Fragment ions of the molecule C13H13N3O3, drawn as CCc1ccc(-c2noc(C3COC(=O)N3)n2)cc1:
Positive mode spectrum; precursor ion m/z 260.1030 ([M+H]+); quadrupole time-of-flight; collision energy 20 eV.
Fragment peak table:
S 30-100% at m/z 147.092 [C9H11N2+] 173.071 [C10H9N2O+] 216.113 [C12H14N3O+] 260.103 [C13H14N3O3+].
M 5-30% at m/z 230.093 [C12H12N3O2+] 242.093 [C13H12N3O2+].
W 0-5% at m/z 120.081 173.108 [C11H13N2+] 188.118 [C11H14N3+] 198.068 [C11H8N3O+].
Collision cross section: 159.8
